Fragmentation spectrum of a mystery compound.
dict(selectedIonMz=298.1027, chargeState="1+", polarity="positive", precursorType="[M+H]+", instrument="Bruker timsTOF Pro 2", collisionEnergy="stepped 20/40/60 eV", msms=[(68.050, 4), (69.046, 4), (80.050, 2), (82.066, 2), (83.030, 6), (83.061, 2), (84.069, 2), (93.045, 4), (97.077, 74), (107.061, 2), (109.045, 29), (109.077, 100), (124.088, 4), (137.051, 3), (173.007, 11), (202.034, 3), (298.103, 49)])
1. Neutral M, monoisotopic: 297.0947
2. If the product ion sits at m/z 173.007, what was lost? C6H11N3
3. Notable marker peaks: 109.045 = fluorobenzyl
4. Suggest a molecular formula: C13H16FN3O2S
5. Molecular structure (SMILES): Cc1ccc(S(=O)(=O)NCc2c(C)n[nH]c2C)cc1F
